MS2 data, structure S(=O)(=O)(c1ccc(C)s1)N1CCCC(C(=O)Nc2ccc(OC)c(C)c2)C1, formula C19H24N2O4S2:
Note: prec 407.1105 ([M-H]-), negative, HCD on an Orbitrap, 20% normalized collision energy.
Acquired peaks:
Peak m/z: 407.1103 392.0871 258.0254 247.1444 218.1185 201.9996 160.9730 97.0113
I(rel): 77.3 9.1 4.1 100.0 3.1 3.1 39.6 3.8
